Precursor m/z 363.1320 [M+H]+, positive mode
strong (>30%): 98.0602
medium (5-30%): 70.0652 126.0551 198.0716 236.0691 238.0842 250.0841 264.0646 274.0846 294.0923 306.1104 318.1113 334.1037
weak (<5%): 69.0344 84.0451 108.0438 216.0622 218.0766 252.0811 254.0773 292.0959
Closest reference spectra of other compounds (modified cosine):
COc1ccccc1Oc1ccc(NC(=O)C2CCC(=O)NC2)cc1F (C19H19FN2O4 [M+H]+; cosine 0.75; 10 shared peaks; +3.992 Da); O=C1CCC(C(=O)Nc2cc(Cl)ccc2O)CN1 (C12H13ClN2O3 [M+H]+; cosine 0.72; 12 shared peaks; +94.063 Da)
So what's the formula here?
C19H17F3N2O2
Which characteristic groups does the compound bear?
amide; lactam; benzene ring; trifluoromethyl
What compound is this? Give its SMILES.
O=C1CCC(C(=O)Nc2ccc(-c3ccccc3)c(C(F)(F)F)c2)CN1
Instrument:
Bruker timsTOF Pro 2
Which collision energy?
40 eV
CCS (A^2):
193.9
